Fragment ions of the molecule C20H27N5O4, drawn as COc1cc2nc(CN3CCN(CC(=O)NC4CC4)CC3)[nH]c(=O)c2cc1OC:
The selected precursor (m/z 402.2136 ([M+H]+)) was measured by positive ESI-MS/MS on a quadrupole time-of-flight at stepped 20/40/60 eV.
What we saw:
83.062, 2 | 97.077, 7 | 98.085, 23
111.093, 23 | 122.061, 3 | 192.065, 3
196.145, 28 | 219.077, 5 | 317.162, 8
402.214, 100
CCS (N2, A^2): 203.8
